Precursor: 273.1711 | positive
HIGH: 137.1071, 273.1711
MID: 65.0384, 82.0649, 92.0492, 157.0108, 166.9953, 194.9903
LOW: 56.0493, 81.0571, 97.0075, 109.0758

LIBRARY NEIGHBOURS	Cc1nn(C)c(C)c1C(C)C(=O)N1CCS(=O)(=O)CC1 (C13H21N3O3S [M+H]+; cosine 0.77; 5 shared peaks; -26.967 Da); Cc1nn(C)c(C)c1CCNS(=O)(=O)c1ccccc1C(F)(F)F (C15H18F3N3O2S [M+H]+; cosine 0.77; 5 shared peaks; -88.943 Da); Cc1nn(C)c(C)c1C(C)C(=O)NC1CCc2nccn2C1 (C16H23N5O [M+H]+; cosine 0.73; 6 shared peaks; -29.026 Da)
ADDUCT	[M+H]+
FORMULA	C15H20N4O
FRAGMENTS	137.1071 C8H13N2+, 109.0758 C6H9N2+, 92.0492 C6H6N+
SMILES	Cc1nn(C)c(C)c1C(C)C(=O)NCc1cccnc1
INSTRUMENT	Orbitrap ID-X
COLLISION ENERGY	NCE 20/30/45/60 merged
